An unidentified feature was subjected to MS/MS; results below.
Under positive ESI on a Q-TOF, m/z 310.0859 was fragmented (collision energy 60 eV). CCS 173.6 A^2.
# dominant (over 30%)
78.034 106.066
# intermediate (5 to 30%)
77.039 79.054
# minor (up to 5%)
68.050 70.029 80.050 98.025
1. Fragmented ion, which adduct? [M+H]+
2. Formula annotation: C13H15N3O4S
3. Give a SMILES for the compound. CNS(=O)(=O)c1ccc(C(=O)NC(C)c2ccccn2)o1
